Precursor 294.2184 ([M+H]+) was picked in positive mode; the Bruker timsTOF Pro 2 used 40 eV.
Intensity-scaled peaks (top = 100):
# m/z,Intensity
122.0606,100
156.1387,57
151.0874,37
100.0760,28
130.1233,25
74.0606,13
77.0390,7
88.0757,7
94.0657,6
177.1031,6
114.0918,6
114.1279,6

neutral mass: 293.2103
precursor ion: C16H28N3O2+
fragments: 156.1387 C9H18NO+, 151.0874 C8H11N2O+, 130.1233 C7H16NO+, 122.0606 C7H8NO+, 100.0760 C5H10NO+
diagnostic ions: 100.0760 = methylene-morpholinium
formula: C16H27N3O2
rdbe: 5
groups: methoxy, secondary amine, tertiary amine, pyridine, morpholine
smiles: COc1cccc(CNCC2CN(CC(C)C)CCO2)n1
